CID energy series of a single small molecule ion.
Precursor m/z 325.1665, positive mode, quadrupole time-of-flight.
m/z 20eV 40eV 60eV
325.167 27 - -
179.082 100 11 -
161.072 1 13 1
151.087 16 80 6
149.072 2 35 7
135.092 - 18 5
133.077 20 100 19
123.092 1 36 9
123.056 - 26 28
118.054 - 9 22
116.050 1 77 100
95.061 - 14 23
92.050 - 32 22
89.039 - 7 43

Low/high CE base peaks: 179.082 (C9H11N2O2+) / 116.050 (C8H6N+).
Question: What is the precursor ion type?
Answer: [M+H]+
Question: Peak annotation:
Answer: 179.082 C9H11N2O2+, 161.072 C9H9N2O+, 151.087 C8H11N2O+, 149.072 C8H9N2O+, 135.092 C8H11N2+, 133.077 C8H9N2+, 123.092 C7H11N2+, 123.056 C6H7N2O+
Question: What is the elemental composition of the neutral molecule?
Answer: C18H20N4O2
Question: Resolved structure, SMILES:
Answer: CN(Cc1cccc(C#N)c1)C(=O)c1cn(C)nc1C1CCOC1
Question: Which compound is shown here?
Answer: N-[(3-cyanophenyl)methyl]-N,1-dimethyl-3-(oxolan-3-yl)-1H-pyrazole-4-carboxamide
